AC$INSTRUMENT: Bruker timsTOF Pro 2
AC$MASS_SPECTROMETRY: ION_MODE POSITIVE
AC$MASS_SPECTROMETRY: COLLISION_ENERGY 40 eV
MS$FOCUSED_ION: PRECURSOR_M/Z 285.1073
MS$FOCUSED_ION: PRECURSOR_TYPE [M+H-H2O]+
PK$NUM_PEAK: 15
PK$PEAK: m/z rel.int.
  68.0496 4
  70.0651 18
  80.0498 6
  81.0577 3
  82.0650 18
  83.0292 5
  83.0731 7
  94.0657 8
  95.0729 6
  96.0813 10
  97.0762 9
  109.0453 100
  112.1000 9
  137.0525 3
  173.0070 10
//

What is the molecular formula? C13H19FN2O3S. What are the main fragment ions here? 173.0070 C7H6FO2S+; 112.1000 C6H12N2+; 109.0453 C7H6F+; 97.0762 C5H9N2+; 96.0813 C6H10N+; 94.0657 C6H8N+; 82.0650 C5H8N+; 70.0651 C4H8N+. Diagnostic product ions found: 109.0453 = fluorobenzyl. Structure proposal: Cc1cc(F)ccc1S(=O)(=O)N1CCC(O)(CN)CC1.
